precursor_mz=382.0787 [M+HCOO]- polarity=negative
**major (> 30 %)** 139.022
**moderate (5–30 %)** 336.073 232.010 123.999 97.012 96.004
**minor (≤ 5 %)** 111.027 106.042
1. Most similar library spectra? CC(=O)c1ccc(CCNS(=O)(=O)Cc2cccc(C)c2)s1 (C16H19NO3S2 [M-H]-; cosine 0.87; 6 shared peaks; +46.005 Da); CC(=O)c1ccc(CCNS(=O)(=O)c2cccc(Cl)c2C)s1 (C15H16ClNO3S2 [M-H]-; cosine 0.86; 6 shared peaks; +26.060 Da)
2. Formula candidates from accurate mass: C16H19NO3S2 (-0.4 ppm), C9H21Cl2N3O6 (-0.7 ppm), C9H16F4N3O4P (-2.8 ppm), C15H14F2N3O2P (+3.9 ppm), C10H16ClN5O6 (+4.7 ppm); 40 CHNOPSFCl formulas within 5 ppm
3. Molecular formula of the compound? C16H19NO3S2
4. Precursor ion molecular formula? C17H20NO5S2-
5. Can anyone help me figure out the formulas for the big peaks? 336.073 C16H18NO3S2-; 232.010 C8H10NO3S2-; 139.022 C7H7OS-; 123.999 C6H4OS-; 96.004 C5H4S-
6. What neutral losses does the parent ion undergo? CH2O2 (formic acid from the adduct) to 336.073
7. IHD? 8
8. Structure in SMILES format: CC(=O)c1ccc(CCNS(=O)(=O)CCc2ccccc2)s1
9. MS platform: Orbitrap ID-X, MSn scans merged into one pseudo-MS2
10. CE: merged NCE 15/20/40/60
